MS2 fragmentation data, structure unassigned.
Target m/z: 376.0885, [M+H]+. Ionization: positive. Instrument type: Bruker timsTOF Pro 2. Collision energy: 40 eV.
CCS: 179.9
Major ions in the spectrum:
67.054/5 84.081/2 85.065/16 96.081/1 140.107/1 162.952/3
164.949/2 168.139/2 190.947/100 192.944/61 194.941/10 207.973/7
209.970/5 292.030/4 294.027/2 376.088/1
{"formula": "C17H20Cl2FNO3", "smiles": "O=C(c1cc(F)c(Cl)cc1Cl)N(CC1CCCO1)CC1CCCO1"}
